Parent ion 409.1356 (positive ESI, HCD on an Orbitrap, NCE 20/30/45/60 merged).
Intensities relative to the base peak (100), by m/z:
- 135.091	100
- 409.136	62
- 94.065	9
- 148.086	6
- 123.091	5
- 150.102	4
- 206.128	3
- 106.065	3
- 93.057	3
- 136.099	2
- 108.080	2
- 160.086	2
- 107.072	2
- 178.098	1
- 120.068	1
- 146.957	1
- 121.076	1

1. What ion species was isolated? [M+H]+
2. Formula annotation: C18H24N4O3S2
3. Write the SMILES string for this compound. CN(C)c1ccc(CNC(=O)C2CCN(S(=O)(=O)c3cccs3)CC2)cn1
